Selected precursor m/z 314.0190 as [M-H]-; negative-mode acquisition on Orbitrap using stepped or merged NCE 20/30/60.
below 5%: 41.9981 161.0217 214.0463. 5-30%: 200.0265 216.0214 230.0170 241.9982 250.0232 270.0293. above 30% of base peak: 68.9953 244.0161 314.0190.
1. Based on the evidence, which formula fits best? C14H9ClF3NO2
2. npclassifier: Alkaloids > Tryptophan alkaloids
3. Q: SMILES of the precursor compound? O=C1Nc2ccc(Cl)cc2C(C#CC2CC2)(C(F)(F)F)O1
4. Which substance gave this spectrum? efavirenz
